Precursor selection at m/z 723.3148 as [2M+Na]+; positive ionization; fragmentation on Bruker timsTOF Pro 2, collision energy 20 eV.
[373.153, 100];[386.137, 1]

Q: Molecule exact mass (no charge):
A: 350.1630
Q: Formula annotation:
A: C21H22N2O3
